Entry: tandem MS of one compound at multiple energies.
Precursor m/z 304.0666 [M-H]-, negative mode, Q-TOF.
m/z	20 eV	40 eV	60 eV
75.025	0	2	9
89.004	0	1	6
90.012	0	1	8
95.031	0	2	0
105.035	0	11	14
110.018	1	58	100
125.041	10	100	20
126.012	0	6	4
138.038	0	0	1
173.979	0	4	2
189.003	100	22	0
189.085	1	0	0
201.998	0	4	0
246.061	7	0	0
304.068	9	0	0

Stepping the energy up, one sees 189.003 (C7H6FO3S-) lose its lead to 110.018 (C6H3FO-).
Q: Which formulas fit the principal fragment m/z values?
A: 189.003 C7H6FO3S-; 125.041 C7H6FO-; 110.018 C6H3FO-; 105.035 C7H5O-
Q: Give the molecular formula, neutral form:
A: C12H16FNO5S
Q: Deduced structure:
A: CCCN(CC(=O)O)S(=O)(=O)c1ccc(OC)c(F)c1
